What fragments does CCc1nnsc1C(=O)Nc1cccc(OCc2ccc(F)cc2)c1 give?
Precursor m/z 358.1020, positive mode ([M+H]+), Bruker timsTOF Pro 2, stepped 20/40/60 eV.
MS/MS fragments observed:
large | 358.1036 [C18H17FN3O2S+], 115.0332, 109.0454 [C7H6F+]
medium | 221.0617
small | 192.0487, 160.0758
CCS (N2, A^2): 171.2
